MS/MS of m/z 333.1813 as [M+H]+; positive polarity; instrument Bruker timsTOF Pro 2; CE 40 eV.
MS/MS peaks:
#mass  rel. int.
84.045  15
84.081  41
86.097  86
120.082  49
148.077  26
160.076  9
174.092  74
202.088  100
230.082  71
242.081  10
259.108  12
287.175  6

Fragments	230.082 C13H12NO3+, 202.088 C12H12NO2+, 174.092 C11H12NO+, 148.077 C9H10NO+, 120.082 C8H10N+, 86.097 C5H12N+, 84.081 C5H10N+, 84.045 C4H6NO+
Formula	C18H24N2O4
Groups	carboxylic acid; amide; lactam; benzene ring
Smiles	Cc1cc(C)c(C(=O)O)cc1NC(=O)C1CC(=O)N(CC(C)C)C1
